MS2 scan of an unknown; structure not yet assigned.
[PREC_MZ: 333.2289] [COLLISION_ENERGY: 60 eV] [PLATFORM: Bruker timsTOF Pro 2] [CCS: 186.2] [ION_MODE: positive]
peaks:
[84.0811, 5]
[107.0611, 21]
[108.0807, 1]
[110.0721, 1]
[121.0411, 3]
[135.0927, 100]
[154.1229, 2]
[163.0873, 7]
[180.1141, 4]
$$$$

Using [M+H]+, the arithmetic 333.2289 - 1.0073 gives 332.2216 Da for M.
Formula: C18H28N4O2, +1.2 ppm, RDBE 7 (one of 15 candidates at 10 ppm).
Key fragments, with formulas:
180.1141 C9H14N3O+, loss of C9H15NO
163.0873 C9H11N2O+, loss of C9H18N2O
135.0927 C8H11N2+, loss of C10H18N2O2
107.0611 C6H7N2+, loss of C12H22N2O2
84.0811 C5H10N+, loss of C13H19N3O2
Fragment-to-structure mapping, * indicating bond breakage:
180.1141 *NC(=O)Cc1cnn2c1CCCC2
163.0873 *C(=O)Cc1cnn2c1CCCC2
135.0927 *Cc1cnn2c1CCCC2
84.0811 *NC1CCCC1*
Verdict: O=C(Cc1cnn2c1CCCC2)NC1CCCC1N1CCC(O)C1 (formula C18H28N4O2).
